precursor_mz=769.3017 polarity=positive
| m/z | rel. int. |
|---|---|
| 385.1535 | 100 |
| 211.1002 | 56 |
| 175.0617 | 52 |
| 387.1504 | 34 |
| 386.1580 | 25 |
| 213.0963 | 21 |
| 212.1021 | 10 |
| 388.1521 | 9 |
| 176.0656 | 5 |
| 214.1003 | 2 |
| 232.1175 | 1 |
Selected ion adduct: [2M+H]+. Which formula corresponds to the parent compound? C19H21ClN6O. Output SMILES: Cn1cc(-c2n[nH]cc2C(=O)N2CCCN(c3ccccc3Cl)CC2)cn1. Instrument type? Bruker timsTOF Pro 2. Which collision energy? stepped 20/40/60 eV. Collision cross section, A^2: 265.7.
